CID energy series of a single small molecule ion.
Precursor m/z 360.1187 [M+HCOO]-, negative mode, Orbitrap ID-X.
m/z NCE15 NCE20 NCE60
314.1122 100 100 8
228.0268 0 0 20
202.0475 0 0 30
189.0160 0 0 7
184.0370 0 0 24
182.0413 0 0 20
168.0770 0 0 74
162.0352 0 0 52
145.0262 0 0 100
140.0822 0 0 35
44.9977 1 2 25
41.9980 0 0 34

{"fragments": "314.1122 C14H15F3N3O2-, 168.0770 C7H10N3O2-, 140.0822 C6H10N3O-, 41.9980 CNO-", "formula": "C14H16F3N3O2", "smiles": "O=C(CNC(=O)c1cccc(C(F)(F)F)c1)NC1CCNC1"}
